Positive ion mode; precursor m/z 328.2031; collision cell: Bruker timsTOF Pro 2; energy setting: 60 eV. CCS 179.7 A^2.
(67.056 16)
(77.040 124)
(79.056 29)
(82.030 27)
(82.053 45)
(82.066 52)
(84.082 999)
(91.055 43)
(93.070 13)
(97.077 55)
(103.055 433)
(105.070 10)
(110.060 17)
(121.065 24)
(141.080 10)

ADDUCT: [M+H]+
NEUTRAL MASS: 327.1947
FORMULA: C19H25N3O2
PRECURSOR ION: C19H26N3O2+
DIAGNOSTIC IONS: 91.055 = benzyl/tropylium; 84.082 = tetrahydropyridinium (piperidine type); 77.040 = phenyl
RDBE: 9
SMILES: CCc1nccn1C1CCCN(C(=O)C(O)Cc2ccccc2)C1
